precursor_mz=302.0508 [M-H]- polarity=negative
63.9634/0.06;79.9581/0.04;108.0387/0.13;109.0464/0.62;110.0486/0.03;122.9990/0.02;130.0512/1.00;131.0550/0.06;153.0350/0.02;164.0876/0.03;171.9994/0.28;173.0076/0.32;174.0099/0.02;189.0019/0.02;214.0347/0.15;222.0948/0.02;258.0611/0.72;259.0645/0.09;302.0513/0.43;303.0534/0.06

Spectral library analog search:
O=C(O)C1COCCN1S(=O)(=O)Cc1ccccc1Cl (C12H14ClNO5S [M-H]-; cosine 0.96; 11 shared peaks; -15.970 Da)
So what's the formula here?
C12H14FNO5S
Which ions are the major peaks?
258.0611 C11H13FNO3S-; 130.0512 C5H8NO3-; 109.0464 C7H6F-
What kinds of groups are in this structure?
carboxylic acid; sulfonamide; benzene ring; morpholine; aryl fluoride
Elucidated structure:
C(=O)(O)C1COCCN1S(=O)(=O)Cc1cccc(F)c1
MS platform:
Bruker timsTOF Pro 2
Energy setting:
20/40/60 eV combined
CCS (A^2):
162.1
